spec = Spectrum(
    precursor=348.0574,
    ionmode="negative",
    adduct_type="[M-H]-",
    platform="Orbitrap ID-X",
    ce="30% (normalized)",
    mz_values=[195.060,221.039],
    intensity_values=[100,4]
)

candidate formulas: C16H16ClN3O2S (-1.4 ppm), C10H16F4N3O2PS (+2.8 ppm), C13H11N5O7 (-3.4 ppm), C13H16FNO7S (+4.4 ppm), C11H18F3NO4S2 (+5.0 ppm); 52 CHNOPSFCl formulas within 5 ppm
formula: C16H16ClN3O2S
fragments: 221.039 C10H9N2O2S-; 195.060 C9H11N2OS-
smiles: O=C(NNC(=O)c1csc2c1CCCC2)Nc1cccc(Cl)c1
